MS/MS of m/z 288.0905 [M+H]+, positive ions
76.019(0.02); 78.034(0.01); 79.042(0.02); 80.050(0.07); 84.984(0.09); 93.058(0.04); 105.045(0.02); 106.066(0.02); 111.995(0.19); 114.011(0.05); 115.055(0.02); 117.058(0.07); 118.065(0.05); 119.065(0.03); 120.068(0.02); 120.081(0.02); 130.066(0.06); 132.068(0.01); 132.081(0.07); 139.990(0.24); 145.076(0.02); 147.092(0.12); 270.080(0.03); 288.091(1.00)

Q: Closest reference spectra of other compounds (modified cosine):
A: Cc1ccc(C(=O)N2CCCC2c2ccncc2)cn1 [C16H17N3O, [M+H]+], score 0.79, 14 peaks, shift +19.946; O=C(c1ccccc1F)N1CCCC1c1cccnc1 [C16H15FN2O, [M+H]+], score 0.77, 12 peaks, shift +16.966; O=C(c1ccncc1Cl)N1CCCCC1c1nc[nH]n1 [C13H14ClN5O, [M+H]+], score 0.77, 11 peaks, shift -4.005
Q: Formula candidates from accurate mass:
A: C11H15FN3O3P (-1.0 ppm), C15H14ClN3O (+2.4 ppm), C14H14N3O2P (+3.0 ppm), C8H16F2N3O4P (-5.0 ppm), C8H17NO10 (-7.0 ppm); 34 CHNOPSFCl formulas within 10 ppm
Q: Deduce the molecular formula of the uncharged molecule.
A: C15H14ClN3O
Q: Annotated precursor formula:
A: C15H15ClN3O+
Q: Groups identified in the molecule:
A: amide, pyridine, pyrrolidine, aryl chloride
Q: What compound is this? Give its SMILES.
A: O=C(c1ccncc1Cl)N1CCCC1c1cccnc1
Q: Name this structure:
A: 3-chloro-4-[2-(pyridin-3-yl)pyrrolidine-1-carbonyl]pyridine
Q: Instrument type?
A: Bruker timsTOF Pro 2
Q: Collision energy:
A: stepped 20/40/60 eV
Q: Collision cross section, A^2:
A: 166.7
